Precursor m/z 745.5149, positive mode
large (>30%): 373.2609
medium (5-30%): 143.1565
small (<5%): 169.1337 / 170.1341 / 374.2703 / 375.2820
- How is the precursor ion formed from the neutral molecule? [2M+H]+
- State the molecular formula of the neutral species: C21H32N4O2
- What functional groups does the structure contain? amide; tertiary amine; urea; benzene ring; piperidine; pyrrolidine
- What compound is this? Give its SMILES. CC1CCN(CCNC(=O)NCc2cccc(C(=O)N3CCCC3)c2)CC1
- Can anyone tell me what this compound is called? 3-[2-(4-methylpiperidin-1-yl)ethyl]-1-{[3-(pyrrolidine-1-carbonyl)phenyl]methyl}urea
- Instrument: Bruker timsTOF Pro 2
- Collision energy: 40 eV
- Collision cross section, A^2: 272.8
